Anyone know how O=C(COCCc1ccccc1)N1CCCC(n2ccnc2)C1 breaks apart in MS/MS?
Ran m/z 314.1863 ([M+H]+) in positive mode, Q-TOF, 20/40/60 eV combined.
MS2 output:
Peak	m/z	RelativeIntensity
1	77.0392	80
2	79.0548	86
3	84.0814	61
4	98.0969	80
5	103.0546	81
6	105.0705	999
7	218.1543	81
8	246.1494	242
9	314.1867	515
